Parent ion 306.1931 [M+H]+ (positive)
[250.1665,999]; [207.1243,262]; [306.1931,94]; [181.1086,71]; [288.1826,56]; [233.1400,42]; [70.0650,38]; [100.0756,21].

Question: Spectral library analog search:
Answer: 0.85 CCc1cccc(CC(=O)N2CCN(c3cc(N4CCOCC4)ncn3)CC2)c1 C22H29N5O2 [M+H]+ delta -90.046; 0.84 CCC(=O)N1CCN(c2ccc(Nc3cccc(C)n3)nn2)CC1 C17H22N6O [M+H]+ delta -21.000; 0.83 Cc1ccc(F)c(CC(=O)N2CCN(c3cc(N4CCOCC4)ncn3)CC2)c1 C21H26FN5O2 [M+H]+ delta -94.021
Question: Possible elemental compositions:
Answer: C12H24FN5O3 (-1.6 ppm), C15H23N5O2 (+2.1 ppm), C13H28N3O3P (-3.3 ppm), C15H31NOS2 (+3.7 ppm), C14H28ClN3O2 (-3.9 ppm); 6 CHNOPSFCl formulas within 5 ppm
Question: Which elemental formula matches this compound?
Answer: C15H23N5O2
Question: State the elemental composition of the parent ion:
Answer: C15H24N5O2+
Question: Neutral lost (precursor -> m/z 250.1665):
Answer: C3H4O
Question: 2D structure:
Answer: N1(c2cnnc(N3CCN(C(=O)CC)CC3)c2)CCOCC1
Question: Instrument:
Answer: Orbitrap ID-X
Question: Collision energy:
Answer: NCE 45%
